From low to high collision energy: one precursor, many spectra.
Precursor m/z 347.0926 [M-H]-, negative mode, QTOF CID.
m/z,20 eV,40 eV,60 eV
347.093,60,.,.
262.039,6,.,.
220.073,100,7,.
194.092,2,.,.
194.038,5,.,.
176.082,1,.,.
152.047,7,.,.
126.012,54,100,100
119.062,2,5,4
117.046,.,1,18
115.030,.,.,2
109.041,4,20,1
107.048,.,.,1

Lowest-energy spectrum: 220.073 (C10H10N3O3-) on top. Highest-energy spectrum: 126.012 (C6H5ClN-) on top.
1. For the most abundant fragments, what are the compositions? 220.073 C10H10N3O3-, 126.012 C6H5ClN-, 109.041 C5H5N2O-
2. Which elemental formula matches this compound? C16H17ClN4O3
3. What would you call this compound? N-(4-chlorophenyl)-4-[(1-methyl-6-oxo-1,6-dihydropyridazin-3-yl)formamido]butanamide
4. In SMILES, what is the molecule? Cn1nc(C(=O)NCCCC(=O)Nc2ccc(Cl)cc2)ccc1=O
